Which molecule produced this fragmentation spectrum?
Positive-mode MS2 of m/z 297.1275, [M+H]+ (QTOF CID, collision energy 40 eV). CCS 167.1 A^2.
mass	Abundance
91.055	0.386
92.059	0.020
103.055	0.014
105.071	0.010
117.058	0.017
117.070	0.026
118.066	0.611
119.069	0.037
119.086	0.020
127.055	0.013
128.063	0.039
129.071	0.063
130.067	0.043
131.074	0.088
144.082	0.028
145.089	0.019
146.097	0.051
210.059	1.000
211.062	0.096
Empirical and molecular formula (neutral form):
C14H20N2O3S
Structure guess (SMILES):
O=S1(=O)CCCN1c1cccc(CNC2CCOC2)c1
